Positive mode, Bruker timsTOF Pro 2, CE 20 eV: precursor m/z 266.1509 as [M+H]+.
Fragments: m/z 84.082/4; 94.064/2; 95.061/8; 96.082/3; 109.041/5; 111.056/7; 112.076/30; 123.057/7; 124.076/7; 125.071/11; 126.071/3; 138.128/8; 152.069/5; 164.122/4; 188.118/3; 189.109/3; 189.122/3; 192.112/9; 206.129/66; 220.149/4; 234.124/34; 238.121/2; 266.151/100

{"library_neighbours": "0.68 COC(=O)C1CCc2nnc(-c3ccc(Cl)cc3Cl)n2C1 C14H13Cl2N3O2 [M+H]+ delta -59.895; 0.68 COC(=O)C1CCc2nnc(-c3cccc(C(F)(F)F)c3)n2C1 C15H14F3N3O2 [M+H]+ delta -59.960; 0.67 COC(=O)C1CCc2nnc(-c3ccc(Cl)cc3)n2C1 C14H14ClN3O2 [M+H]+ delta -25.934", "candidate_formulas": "C13H19N3O3 (+3.7 ppm), C11H21F2N3S (+4.5 ppm), C13H19F4N (-6.6 ppm), C10H23N3O3S (-9.0 ppm); 11 CHNOPSFCl formulas within 10 ppm", "formula": "C13H19N3O3", "precursor_ion": "C13H20N3O3+", "fragments": "234.124 C12H16N3O2+, 206.129 C11H16N3O+, 192.112 C10H14N3O+, 125.071 C6H9N2O+, 112.076 C6H10NO+", "rdbe": "6", "smiles": "COC(C(=O)N1CCC2CC2(O)C1)c1cnn(C)c1"}
